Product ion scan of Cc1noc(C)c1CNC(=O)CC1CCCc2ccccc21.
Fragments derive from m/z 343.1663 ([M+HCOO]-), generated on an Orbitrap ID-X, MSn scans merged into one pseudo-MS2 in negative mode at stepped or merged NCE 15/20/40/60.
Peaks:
41.9983: 4% "CNO-" | 44.9977: 100% | 188.1080: 14% "C12H14NO-" | 297.1606: 5% "C18H21N2O2-"
